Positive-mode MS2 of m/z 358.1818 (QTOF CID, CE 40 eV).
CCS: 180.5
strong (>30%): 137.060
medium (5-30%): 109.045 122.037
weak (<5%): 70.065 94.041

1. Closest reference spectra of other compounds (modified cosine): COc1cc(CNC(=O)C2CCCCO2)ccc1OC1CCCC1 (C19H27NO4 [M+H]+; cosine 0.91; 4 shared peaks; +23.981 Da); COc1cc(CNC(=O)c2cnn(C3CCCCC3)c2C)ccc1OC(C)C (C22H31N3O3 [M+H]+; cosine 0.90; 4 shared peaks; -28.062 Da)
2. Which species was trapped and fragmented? [M+H]+
3. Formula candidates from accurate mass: C21H24FNO3 (+1.4 ppm), C15H26F3NO5 (-5.0 ppm), C13H25F2N3O6 (+9.5 ppm); 51 CHNOPSFCl formulas within 10 ppm
4. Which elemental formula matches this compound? C21H24FNO3
5. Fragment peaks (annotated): 122.037 C7H6O2+, 109.045 C7H6F+, 94.041 C6H6O+
6. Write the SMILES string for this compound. COc1cc(CN(C(=O)C(C)Cc2ccccc2F)C2CC2)ccc1O
